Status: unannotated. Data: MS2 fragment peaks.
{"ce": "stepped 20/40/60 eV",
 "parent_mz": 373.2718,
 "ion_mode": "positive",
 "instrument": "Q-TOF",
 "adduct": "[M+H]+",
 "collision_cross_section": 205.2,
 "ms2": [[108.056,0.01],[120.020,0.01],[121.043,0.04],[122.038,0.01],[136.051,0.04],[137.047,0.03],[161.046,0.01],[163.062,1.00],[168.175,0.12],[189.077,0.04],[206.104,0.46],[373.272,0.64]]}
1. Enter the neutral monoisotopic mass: 372.2638
2. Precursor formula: C20H33N6O+
3. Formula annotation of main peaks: 206.104 C9H12N5O+, 189.077 C9H9N4O+, 168.175 C11H22N+, 163.062 C7H7N4O+
4. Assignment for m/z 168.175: C11H22N+
5. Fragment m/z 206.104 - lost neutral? C11H21N
6. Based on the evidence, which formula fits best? C20H32N6O
7. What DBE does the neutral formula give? 8
8. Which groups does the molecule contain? secondary amine, aniline nitrogen, urea, piperazine, pyrimidine
9. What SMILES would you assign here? CC(C)C1N(C(=O)Nc2cnc(N3CCNCC3)nc2)CC12CCCCC2
